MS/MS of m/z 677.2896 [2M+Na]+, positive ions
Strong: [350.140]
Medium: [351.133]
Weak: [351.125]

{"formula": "C17H18FN5O", "instrument": "Bruker timsTOF Pro 2", "collision_energy": "60 eV", "ccs": "264.4"}
